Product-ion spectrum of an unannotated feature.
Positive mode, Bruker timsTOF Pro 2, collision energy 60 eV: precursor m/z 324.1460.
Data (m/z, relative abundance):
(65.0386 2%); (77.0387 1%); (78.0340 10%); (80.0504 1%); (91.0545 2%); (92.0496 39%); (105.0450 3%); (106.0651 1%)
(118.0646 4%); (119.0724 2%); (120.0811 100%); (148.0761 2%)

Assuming [M+H]+, subtracting the adduct gives 324.1460 - 1.0073 = 323.1387 Da for the neutral.
Taking C17H17N5O2 from the 36 candidates at 10 ppm (+1.5 ppm error, RDBE 12).
Fragment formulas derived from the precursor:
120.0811 C8H10N+, loss of C9H8N4O2
118.0646 C8H8N+, loss of C9H10N4O2
92.0496 C6H6N+, loss of C11H12N4O2
78.0340 C5H4N+, loss of C12H14N4O2
Putative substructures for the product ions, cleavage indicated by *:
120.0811 *CCCc1ccccn1
118.0646 *CCCc1ccccn1
92.0496 *Cc1ccccn1
The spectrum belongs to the C17H17N5O2 compound O=C(CCCc1ccccn1)NCc1nc(-c2ccccn2)no1.
